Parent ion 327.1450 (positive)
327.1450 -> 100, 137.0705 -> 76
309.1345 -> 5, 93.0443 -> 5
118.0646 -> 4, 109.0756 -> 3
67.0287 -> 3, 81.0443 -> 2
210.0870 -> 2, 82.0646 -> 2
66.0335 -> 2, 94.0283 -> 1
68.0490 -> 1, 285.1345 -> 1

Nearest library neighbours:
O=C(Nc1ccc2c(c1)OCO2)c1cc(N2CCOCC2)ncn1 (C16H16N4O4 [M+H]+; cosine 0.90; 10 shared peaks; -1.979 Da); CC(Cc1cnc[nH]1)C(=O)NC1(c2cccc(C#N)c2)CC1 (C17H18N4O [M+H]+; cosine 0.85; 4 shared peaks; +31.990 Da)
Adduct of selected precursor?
[M+H]+
Which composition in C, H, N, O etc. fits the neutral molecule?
C17H18N4O3
What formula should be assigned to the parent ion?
C17H19N4O3+
Determine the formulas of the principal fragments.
309.1345 C17H17N4O2+; 118.0646 C8H8N+
In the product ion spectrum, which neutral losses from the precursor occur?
H2O (water) to 309.1345
Give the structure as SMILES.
CC(=O)c1ccc(NC(=O)c2cc(N3CCOCC3)ncn2)cc1
Which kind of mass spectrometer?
Orbitrap ID-X
Collision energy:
NCE 15/20/45/60 merged
